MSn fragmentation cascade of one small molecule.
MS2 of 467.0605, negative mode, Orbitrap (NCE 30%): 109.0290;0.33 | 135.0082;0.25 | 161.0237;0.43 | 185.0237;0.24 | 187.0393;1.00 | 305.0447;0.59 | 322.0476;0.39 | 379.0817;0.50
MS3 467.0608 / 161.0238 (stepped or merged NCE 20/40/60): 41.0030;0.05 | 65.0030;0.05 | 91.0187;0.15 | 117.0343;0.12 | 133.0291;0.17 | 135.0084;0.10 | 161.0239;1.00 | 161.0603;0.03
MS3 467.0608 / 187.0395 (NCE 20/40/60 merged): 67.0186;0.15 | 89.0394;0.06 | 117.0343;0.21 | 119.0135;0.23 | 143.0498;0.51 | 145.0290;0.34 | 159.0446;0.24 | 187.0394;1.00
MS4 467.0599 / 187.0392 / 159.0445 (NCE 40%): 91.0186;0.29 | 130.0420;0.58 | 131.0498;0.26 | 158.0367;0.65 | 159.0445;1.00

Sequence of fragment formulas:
C23H15O11-, minus C14H10O8 gives C9H5O3-
C23H15O11-, minus C12H8O8 gives C11H7O3-, minus CO gives C10H7O2-
1. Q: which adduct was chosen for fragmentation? [M-H]-
2. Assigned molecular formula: C23H16O11
3. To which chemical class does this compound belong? Organoheterocyclic compounds > Benzopyrans > 1-benzopyrans
4. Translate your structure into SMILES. O=C(O)c1cc(=O)c2c(OCC(O)COc3cccc4oc(C(=O)O)cc(=O)c34)cccc2o1
5. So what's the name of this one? cromolyn
